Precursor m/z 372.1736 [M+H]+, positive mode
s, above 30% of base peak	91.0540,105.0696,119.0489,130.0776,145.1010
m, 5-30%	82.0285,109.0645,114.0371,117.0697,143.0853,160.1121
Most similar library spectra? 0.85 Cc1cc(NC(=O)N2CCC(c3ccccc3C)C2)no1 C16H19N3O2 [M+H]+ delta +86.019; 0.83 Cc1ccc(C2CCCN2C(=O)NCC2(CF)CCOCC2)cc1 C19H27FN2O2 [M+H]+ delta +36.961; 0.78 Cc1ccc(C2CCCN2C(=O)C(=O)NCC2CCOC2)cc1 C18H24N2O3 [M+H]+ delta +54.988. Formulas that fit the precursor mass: C12H29N5O4S2 (+0.6 ppm), C20H25N3O2S (-1.1 ppm), C11H27FN7O2PS (-1.4 ppm); 33 CHNOPSFCl formulas within 5 ppm. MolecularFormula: C20H25N3O2S. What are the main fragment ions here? 145.1010 C11H13+, 143.0853 C11H11+, 130.0776 C10H10+, 117.0697 C9H9+, 114.0371 C5H8NS+, 105.0696 C8H9+, 91.0540 C7H7+, 82.0285 C4H4NO+. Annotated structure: C1CCC(c2cccc(C)c2)N1C(=O)Nc1cc(C(=O)NCC)sc1C. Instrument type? Orbitrap ID-X. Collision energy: 60% (normalized).
